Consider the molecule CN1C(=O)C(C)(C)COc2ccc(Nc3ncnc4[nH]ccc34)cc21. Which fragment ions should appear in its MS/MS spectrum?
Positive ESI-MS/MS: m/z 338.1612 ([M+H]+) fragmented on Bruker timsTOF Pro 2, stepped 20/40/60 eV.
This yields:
TALL (> 30 %): [282.0993 [C14H12N5O2+]	338.1619 [C18H20N5O2+]]
MEDIUM (5–30 %): [210.0783 [C11H8N5+]	252.0887 [C13H10N5O+]	253.0956	267.0756 [C13H9N5O2+]	268.1199 [C14H14N5O+]]
CCS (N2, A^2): 183.6
